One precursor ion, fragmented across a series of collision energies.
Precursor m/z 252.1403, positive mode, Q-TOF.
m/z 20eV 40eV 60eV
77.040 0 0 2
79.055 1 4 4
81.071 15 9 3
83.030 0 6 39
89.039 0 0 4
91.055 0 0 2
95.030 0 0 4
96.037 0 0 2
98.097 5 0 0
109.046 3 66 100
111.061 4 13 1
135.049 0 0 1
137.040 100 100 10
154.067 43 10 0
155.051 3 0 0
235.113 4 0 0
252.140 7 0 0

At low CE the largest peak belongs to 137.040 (C8H6FO+); by high CE, 109.046 (C7H6F+) is largest.
What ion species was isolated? [M+H]+. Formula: C14H18FNO2. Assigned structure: Cc1cc(F)ccc1C(=O)NC1(CO)CCCC1.
